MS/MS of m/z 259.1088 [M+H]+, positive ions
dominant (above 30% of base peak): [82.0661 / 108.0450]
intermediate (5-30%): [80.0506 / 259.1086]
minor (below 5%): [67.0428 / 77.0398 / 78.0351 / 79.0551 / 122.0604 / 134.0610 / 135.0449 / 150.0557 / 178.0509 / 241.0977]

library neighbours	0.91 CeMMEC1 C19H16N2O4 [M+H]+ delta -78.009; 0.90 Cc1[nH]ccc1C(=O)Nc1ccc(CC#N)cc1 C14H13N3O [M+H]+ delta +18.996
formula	C14H14N2O3
smiles	Cc1cc(NC(=O)c2cccn2C)ccc1C(=O)O
instrument	Bruker timsTOF Pro 2
collision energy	stepped 20/40/60 eV
